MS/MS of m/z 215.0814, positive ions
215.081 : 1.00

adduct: [M+H]+
formula: C12H10N2O2
instrument: Orbitrap ID-X
collision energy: NCE 20%
